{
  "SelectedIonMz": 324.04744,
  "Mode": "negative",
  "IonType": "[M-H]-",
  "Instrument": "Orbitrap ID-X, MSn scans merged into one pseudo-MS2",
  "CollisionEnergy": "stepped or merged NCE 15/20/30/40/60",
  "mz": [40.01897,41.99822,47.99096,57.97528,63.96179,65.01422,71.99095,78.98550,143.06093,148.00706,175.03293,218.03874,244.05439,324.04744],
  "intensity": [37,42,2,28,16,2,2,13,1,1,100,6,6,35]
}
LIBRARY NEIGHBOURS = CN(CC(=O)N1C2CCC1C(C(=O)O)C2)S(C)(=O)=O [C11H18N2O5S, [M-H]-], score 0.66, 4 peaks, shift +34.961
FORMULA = C13H15N3O3S2
PRECURSOR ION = C13H14N3O3S2-
FRAGMENTS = 175.03293 C9H7N2S-, 41.99822 CNO-, 40.01897 C2H2N-
DIAGNOSTIC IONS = 41.99822 = cyanate
SMILES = CS(=O)(=O)CCNC(=O)Nc1cc(-c2ccccc2)ns1
